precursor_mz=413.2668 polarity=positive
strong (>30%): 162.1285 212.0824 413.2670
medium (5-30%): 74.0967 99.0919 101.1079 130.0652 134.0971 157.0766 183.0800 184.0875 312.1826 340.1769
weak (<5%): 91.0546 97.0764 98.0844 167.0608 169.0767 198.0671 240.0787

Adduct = [M+H]+
Neutral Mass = 412.2587
Candidate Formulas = C27H37FS (-1.2 ppm), C22H32N6O2 (+2.1 ppm), C23H41O2PS (+7.4 ppm), C14H33FN8O5 (+9.0 ppm); 56 CHNOPSFCl formulas within 10 ppm
Formula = C22H32N6O2
Fragments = 340.1769 C18H22N5O2+; 212.0824 C12H10N3O+; 184.0875 C11H10N3+; 162.1285 C11H16N+; 101.1079 C5H13N2+
Groups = amide; tertiary amine; benzene ring; piperazine; pyrazole
Smiles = CCN(CC)C(C(=O)Nc1cnn(CC(=O)N2CCN(C)CC2)c1)c1ccccc1
Name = 2-(diethylamino)-N-{1-[2-(4-methylpiperazin-1-yl)-2-oxoethyl]-1H-pyrazol-4-yl}-2-phenylacetamide
Instrument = Bruker timsTOF Pro 2
Collision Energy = stepped 20/40/60 eV
Ccs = 200.8
